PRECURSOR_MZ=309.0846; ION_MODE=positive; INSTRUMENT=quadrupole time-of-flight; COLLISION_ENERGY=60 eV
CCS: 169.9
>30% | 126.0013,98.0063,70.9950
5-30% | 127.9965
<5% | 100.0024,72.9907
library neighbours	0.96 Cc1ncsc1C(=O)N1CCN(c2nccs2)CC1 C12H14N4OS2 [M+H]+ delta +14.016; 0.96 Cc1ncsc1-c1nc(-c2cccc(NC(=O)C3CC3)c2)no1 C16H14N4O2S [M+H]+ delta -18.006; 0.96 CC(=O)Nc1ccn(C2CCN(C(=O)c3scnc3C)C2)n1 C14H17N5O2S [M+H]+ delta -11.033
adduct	[M+H]+
formula	C13H16N4OS2
smiles	Cc1csc(N2CCN(C(=O)c3scnc3C)CC2)n1
